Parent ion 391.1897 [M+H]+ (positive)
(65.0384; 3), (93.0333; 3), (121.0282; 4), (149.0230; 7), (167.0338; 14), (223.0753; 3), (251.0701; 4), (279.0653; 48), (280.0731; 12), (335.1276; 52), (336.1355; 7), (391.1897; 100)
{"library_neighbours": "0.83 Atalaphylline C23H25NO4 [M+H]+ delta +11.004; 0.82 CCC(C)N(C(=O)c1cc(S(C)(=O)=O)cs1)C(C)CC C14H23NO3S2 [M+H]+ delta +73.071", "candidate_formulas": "C25H26O4 (-1.8 ppm), C18H28F6S (+2.1 ppm), C15H28Cl2N8 (+2.6 ppm), C18H26N6O2S (-3.5 ppm), C23H25F3O2 (+4.5 ppm); 53 CHNOPSFCl formulas within 5 ppm", "formula": "C25H26O4", "neutral_losses": "C4H8 (butene) to 335.1276", "class": "Phenylpropanoids and polyketides > Flavonoids", "np_class": "Shikimates and Phenylpropanoids / Flavonoids", "smiles": "CC(C)=CCc1cc(-c2cc(=O)c3cc(CC=C(C)C)c(O)cc3o2)ccc1O", "name": "Licoflavone B", "main_genus": "Glycyrrhiza", "instrument": "Orbitrap ID-X", "collision_energy": "NCE 20/45/60 merged"}
